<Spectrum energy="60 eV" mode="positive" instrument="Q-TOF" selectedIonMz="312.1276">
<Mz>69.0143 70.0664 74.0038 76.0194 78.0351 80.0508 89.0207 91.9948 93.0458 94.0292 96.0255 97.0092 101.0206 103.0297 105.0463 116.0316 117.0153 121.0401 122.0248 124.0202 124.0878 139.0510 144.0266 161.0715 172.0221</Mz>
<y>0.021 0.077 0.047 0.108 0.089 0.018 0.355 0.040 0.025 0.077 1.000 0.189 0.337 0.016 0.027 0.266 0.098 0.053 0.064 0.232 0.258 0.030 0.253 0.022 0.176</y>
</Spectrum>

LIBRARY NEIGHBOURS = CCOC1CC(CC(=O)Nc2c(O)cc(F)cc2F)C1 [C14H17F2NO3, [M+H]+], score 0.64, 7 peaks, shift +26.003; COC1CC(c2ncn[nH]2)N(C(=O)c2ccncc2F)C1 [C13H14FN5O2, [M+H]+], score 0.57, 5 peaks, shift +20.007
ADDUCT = [M+H]+
NEUTRAL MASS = 311.1194
FORMULA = C13H15F2N5O2
PRECURSOR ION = C13H16F2N5O2+
FRAGMENTS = 172.0221 C7H4F2NO2+, 144.0266 C6H4F2NO+, 139.0510 C6H7N2O2+, 122.0248 C6H4NO2+, 121.0401 C6H5N2O+, 116.0316 C5H4F2N+, 94.0292 C5H4NO+
SMILES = CC(C)c1nnc(CNC(=O)c2ccnc(OC(F)F)c2)[nH]1
